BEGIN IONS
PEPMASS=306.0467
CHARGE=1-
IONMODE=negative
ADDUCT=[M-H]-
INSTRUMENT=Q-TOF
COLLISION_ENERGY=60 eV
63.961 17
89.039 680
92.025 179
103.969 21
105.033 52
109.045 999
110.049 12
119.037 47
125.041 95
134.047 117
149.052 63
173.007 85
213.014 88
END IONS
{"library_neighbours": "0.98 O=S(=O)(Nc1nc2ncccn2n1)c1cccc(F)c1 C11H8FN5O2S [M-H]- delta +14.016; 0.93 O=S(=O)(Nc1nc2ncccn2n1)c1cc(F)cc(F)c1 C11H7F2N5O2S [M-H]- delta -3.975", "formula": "C12H10FN5O2S", "precursor_ion": "C12H9FN5O2S-", "smiles": "Cc1ccc(S(=O)(=O)Nc2nc3ncccn3n2)cc1F"}
